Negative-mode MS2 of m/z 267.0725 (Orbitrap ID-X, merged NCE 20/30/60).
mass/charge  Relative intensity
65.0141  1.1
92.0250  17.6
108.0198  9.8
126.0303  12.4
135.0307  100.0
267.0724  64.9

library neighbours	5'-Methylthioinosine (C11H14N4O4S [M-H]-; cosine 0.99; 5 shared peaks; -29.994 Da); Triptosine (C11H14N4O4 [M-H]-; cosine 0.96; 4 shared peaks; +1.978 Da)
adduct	[M-H]-
formula	C10H12N4O5
rdbe	7
np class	Carbohydrates / Nucleosides / Purine nucleos(t)ides
smiles	O=c1nc[nH]c2c1ncn2C1OC(CO)C(O)C1O
name	inosine
reported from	Homo sapiens, Fritillaria thunbergii, Escherichia coli and others
